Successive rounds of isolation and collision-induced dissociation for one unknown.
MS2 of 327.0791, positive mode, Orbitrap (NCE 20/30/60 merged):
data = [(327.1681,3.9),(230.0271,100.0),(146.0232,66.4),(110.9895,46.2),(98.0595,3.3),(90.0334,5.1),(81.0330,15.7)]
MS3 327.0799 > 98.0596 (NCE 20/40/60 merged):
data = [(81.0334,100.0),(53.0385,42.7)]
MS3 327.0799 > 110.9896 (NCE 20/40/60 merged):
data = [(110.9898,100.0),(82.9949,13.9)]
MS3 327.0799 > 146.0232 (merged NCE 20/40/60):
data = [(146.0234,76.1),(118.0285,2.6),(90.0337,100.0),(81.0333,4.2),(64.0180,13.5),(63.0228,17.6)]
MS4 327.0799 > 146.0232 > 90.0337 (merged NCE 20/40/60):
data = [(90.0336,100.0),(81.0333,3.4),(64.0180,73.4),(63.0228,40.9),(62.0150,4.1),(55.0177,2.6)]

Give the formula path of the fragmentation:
C17H15N2O3S+ -(C12H7NO2S)-> C5H8NO+
C17H15N2O3S+ -(C12H12N2O2)-> C5H3OS+
C17H15N2O3S+ -(C9H11NOS)-> C8H4NO2+ -(C2O2)-> C6H4N+
Adduct: [M+H]+
Q: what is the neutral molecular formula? C17H14N2O3S
Structural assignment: O=C(Nc1ccccc1C(=O)NCc1ccco1)c1cccs1
